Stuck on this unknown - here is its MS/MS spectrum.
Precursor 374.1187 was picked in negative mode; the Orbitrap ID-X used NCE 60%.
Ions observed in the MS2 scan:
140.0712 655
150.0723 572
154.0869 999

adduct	[M+Cl]-
precursor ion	C18H18ClFN5O-
fragments	150.0723 C9H9FN-
formula	C18H18FN5O
smiles	Cn1cc(-c2nn(C)cc2C(=O)Nc2ccc(F)c(C3CC3)c2)cn1
